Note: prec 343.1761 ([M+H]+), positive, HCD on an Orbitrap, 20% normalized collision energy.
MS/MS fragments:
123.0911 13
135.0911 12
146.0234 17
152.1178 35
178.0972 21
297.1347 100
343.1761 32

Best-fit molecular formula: C18H22N4O3
Structure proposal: CCOC(=O)c1ccc(NC(=O)N2CCC(c3cnn(C)c3)C2)cc1
